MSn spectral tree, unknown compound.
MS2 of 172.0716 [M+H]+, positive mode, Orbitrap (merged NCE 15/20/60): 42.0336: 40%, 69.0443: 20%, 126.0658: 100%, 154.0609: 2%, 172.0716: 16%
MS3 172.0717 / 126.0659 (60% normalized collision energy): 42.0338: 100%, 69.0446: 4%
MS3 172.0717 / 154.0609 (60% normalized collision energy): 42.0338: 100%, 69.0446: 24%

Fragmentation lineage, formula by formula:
C6H10N3O3+, minus CH2O2 gives C5H8N3O+
C6H10N3O3+, minus H2O gives C6H8N3O2+
{"formula": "C6H9N3O3", "smiles": "Cc1nn(CC(=O)O)c(=O)n1C"}
